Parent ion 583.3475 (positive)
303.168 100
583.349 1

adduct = [2M+Na]+
formula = C15H24N2O3
fragments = 303.168 C15H24N2NaO3+
instrument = Bruker timsTOF Pro 2
collision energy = stepped 20/40/60 eV
ccs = 248.3
